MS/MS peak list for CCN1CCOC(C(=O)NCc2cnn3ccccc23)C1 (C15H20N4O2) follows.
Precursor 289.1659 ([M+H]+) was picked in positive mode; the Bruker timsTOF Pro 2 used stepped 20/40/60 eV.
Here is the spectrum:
> Ion at 78.034, int. 8 C5H4N+
> Ion at 104.050, int. 23
> Ion at 114.092, int. 4 C6H12NO+
> Ion at 131.061, int. 100 C8H7N2+
> Ion at 289.166, int. 14 C15H21N4O2+
Ion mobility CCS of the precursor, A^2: 173.3
